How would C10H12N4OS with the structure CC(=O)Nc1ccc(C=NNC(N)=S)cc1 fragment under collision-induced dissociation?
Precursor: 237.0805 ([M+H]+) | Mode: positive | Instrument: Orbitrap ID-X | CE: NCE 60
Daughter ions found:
(134.0600, 14)
(122.0600, 4)
(121.0760, 36)
(120.0682, 56)
(119.0604, 73)
(110.0599, 5)
(106.0650, 5)
(95.0491, 6)
(94.0650, 26)
(93.0571, 8)
(93.0334, 16)
(92.0494, 14)
(75.0010, 4)
(65.0385, 100)
(61.0106, 6)
(43.0178, 6)
